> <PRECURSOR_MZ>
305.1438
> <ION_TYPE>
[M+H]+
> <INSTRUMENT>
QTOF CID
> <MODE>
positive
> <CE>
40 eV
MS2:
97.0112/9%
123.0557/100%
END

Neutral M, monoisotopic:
304.1358
Candidate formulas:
C10H15F3N8 (-2.1 ppm), C15H20N4OS (+2.4 ppm), C17H18F2N2O (-7.2 ppm); 32 CHNOPSFCl formulas within 10 ppm
Suggest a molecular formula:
C15H20N4OS
Which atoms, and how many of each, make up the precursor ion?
C15H21N4OS+
Anyone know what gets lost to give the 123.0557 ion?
C9H14N2S
Any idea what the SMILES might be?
Cc1c(C(=O)N2CCN(Cc3ccsc3)CC2)cnn1C
